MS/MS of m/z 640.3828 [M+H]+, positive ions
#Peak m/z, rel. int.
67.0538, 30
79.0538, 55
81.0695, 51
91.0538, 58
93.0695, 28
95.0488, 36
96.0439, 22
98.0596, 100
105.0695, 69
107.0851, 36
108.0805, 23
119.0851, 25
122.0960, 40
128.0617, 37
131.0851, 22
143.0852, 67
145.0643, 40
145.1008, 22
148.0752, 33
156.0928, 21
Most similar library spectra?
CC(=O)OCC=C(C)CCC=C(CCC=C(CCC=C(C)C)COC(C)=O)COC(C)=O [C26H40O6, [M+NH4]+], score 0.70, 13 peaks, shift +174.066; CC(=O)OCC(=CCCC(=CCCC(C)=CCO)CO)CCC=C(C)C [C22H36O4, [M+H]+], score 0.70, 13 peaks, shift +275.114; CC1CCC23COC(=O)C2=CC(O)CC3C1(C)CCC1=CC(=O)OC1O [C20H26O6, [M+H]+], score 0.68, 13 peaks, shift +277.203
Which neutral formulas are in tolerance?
C25H57Cl2F2N9OS (+0.5 ppm), C27H54ClF4N5O5 (+0.9 ppm), C37H53NO8 (-2.5 ppm), C27H58N7O4PS2 (+4.1 ppm); 149 CHNOPSFCl formulas within 5 ppm
Which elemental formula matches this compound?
C37H53NO8
Proposed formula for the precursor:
C37H54NO8+
What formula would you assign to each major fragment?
143.0852 C11H11+; 122.0960 C8H12N+; 107.0851 C8H11+; 105.0695 C8H9+; 98.0596 C5H8NO+; 91.0538 C7H7+; 81.0695 C6H9+; 79.0538 C6H7+
Q: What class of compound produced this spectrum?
Milbemycins
Groups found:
lactone; alcohol
SMILES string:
CON=C1CC2(CC3CC(CC=C(C)CC(C)C=CC=C4COC5C(O)C(C)=CC(C(=O)O3)C45O)O2)OC(C(C)=CC(C)C)C1C
Common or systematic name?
Moxidectin
Instrument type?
Orbitrap ID-X
CE:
NCE 60%
